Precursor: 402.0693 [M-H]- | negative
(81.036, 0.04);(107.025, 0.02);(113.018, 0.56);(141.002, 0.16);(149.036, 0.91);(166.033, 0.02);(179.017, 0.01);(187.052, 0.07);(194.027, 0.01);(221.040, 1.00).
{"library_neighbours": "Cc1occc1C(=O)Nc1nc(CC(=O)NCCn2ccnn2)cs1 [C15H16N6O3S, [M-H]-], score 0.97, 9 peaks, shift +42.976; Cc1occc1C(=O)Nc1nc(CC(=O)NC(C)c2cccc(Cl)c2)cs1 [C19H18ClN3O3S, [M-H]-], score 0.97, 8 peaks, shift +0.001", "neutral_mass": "403.0757", "candidate_formulas": "C19H18ClN3O3S (+2.1 ppm), C11H19ClF5N3O3S (+2.5 ppm), C8H18Cl2F3N7O4 (+4.1 ppm), C9H21ClF3N5O3S2 (+9.8 ppm); 204 CHNOPSFCl formulas within 10 ppm", "formula": "C19H18ClN3O3S", "smiles": "Cc1occc1C(=O)Nc1nc(CC(=O)NC(C)c2ccc(Cl)cc2)cs1", "instrument": "Bruker timsTOF Pro 2", "collision_energy": "40 eV", "ccs": "196.1"}
